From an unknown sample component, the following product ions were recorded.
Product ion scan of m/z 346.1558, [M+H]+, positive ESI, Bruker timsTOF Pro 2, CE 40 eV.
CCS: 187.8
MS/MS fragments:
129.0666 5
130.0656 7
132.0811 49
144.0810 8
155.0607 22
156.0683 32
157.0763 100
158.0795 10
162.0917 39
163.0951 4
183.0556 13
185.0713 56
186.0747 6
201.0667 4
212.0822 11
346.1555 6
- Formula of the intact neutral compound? C21H19N3O2
- Proposed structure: c1(-c2cncc(C(=O)N3CCc4ccccc4C3CO)c2)ccccn1
